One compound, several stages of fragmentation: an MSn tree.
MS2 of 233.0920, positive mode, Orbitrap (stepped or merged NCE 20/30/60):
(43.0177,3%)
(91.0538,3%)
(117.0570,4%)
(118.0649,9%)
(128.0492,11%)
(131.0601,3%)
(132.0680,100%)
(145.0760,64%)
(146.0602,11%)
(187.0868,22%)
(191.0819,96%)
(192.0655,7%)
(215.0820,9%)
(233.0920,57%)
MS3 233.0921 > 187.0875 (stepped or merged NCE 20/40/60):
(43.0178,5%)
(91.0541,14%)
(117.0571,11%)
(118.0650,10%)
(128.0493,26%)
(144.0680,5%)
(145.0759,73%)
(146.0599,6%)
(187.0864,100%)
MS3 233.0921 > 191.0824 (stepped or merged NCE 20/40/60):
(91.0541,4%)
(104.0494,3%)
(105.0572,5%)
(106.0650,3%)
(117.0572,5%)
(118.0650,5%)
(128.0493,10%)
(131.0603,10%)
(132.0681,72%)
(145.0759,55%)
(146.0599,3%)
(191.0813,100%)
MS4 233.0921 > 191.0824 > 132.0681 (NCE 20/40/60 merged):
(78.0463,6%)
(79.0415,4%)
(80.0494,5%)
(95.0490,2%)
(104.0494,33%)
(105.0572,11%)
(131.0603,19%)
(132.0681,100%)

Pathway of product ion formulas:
C12H13N2O3+ -(CH2O2)-> C11H11N2O+
C12H13N2O3+ -(C2H2O)-> C10H11N2O2+ -(C2H3O2)-> C8H8N2+
ADDUCT	[M+H]+
FORMULA	C12H12N2O3
SMILES	CC(=O)Nc1cccc2c1ccn2CC(=O)O
